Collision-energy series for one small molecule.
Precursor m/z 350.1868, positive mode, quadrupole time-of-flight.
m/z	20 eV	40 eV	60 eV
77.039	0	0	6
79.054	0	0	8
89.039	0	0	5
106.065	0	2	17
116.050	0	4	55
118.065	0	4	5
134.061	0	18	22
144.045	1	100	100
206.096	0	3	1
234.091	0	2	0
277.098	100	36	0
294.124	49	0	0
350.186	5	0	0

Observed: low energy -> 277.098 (C17H13N2O2+) base peak; high energy -> 144.045 (C9H6NO+) base peak.
adduct: [M+H]+
fragments: 294.124 C17H16N3O2+; 277.098 C17H13N2O2+; 144.045 C9H6NO+; 134.061 C8H8NO+; 116.050 C8H6N+; 106.065 C7H8N+
formula: C21H23N3O2
name: N-{[3-(tert-butylcarbamoyl)phenyl]methyl}-1H-indole-5-carboxamide
smiles: CC(C)(C)NC(=O)c1cccc(CNC(=O)c2ccc3[nH]ccc3c2)c1
